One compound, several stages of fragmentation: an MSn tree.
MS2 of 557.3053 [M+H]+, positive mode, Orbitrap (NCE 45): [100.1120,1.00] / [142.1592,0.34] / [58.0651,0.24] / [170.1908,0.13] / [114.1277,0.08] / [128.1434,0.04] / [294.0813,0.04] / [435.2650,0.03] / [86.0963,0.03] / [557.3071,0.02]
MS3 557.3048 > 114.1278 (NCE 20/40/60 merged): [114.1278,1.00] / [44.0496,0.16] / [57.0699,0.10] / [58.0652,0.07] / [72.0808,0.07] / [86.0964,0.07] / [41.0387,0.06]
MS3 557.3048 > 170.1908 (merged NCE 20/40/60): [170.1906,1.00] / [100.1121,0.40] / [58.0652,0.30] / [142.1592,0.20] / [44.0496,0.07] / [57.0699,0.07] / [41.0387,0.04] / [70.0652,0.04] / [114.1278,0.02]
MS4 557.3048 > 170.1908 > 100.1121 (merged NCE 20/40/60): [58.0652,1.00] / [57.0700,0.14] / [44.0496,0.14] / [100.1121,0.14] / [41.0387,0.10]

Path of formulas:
C31H45N2O5S+ -(C24H29NO5S)-> C7H16N+
C31H45N2O5S+ -(C20H21NO5S)-> C11H24N+ -(C5H10)-> C6H14N+
formula: C31H44N2O5S
smiles: CCCCc1oc2ccc(NS(C)(=O)=O)cc2c1C(=O)c1ccc(OCCCN(CCCC)CCCC)cc1
name: Dronedarone
